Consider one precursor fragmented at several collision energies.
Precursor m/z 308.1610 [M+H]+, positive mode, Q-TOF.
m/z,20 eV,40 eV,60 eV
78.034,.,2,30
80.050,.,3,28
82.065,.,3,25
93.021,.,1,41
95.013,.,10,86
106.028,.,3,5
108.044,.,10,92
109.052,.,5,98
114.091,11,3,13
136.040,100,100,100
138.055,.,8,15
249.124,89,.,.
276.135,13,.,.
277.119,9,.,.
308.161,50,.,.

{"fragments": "276.135 C14H18N3O3+; 249.124 C13H17N2O3+; 138.055 C7H8NO2+; 136.040 C7H6NO2+; 114.091 C6H12NO+; 109.052 C6H7NO+; 108.044 C6H6NO+; 95.013 C5H3O2+", "formula": "C15H21N3O4", "smiles": "CNC(=O)C1(COC)CCCN1C(=O)c1ccc(OC)nc1"}
